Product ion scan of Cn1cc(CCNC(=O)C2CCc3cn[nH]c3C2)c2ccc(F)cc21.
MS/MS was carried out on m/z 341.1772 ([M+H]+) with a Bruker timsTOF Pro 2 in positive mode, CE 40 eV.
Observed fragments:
large (above 30% of base peak):
121.077 176.088
medium (5-30%):
161.064
small (below 5%):
94.066 149.070
CCS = 171.9
